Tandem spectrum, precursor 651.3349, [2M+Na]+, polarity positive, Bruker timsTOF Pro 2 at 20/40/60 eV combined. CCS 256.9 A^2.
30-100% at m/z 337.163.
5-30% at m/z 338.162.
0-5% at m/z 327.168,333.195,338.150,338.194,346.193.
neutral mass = 314.1743
formula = C17H22N4O2
precursor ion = C34H44N8NaO4+
fragments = 337.163 C17H22N4NaO2+
rdbe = 9
